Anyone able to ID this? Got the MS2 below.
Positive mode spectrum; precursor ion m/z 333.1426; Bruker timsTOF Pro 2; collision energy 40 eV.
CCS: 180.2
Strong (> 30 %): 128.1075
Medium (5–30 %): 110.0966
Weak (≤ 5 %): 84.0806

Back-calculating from [M+H]+, 333.1426 - 1.0073 yields a neutral mass of 332.1353 Da.
Mass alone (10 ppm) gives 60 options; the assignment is C15H19F3N2O3, error +1.6 ppm, RDBE 6.
Fragments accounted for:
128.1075 C7H14NO+, loss of C8H6F3NO2
110.0966 C7H12N+, loss of C8H8F3NO3
Rough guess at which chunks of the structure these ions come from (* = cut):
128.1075 *C(C)N1CCC(O)CC1
110.0966 *C1CCN(C(*)C)CC1
Assigned: 2-(4-hydroxypiperidin-1-yl)-N-[4-(trifluoromethoxy)phenyl]propanamide / C15H19F3N2O3 / CC(C(=O)Nc1ccc(OC(F)(F)F)cc1)N1CCC(O)CC1
